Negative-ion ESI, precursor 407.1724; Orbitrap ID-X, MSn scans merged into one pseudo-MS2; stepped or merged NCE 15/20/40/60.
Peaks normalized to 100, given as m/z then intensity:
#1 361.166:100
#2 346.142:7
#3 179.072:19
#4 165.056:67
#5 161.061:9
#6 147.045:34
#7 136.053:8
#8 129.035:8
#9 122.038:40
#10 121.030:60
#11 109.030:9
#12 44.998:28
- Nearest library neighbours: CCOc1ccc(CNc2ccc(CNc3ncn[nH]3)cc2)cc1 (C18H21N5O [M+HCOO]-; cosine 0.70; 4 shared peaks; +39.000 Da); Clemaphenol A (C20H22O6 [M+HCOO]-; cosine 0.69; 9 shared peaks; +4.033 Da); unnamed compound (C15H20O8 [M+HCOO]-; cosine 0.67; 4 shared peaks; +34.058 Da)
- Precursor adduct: [M+HCOO]-
- Give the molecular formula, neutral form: C20H26O6
- Write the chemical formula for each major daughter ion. 361.166 C20H25O6-; 165.056 C9H9O3-; 147.045 C9H7O2-; 122.038 C7H6O2-; 121.030 C7H5O2-
- Neutral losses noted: CH2O2 (formic acid from the adduct) to 361.166
- Molecule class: Lignans, neolignans and related compounds / Dibenzylbutane lignans
- NP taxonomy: Shikimates and Phenylpropanoids > Lignans > Dibenzylbutane lignans
- SMILES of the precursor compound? COc1cc(CC(CO)C(CO)Cc2ccc(O)c(OC)c2)ccc1O
- Compound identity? Secoisolariciresinol
